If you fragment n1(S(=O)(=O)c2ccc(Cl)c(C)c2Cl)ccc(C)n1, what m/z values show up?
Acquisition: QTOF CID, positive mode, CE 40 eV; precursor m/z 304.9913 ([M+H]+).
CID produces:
89.0386	4	C7H5+
98.9999	5
111.0000	5	C6H4Cl+
123.0000	29	C7H4Cl+
132.9608	4
146.9769	5	C6H5Cl2+
158.9769	100	C7H5Cl2+
174.9717	13
CCS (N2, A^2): 157.8
